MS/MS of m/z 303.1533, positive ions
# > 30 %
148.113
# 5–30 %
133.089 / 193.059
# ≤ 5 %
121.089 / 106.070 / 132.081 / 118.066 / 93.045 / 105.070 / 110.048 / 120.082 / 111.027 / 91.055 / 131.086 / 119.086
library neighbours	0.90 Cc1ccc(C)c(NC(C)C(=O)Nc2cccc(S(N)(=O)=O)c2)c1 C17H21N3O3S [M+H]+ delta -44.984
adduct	[M+H]+
neutral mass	302.1453
formula	C17H22N2OS
fragments	148.113 C10H14N+; 133.089 C9H11N+; 132.081 C9H10N+; 121.089 C8H11N+; 118.066 C8H8N+
groups	amide, aniline nitrogen, benzene ring, thiophene
smiles	Cc1ccc(NC(C)C(=O)NCCc2cccs2)cc1C
name	2-[(3,4-dimethylphenyl)amino]-N-[2-(thiophen-2-yl)ethyl]propanamide
instrument	Bruker timsTOF Pro 2
collision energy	40 eV
ccs	176.7
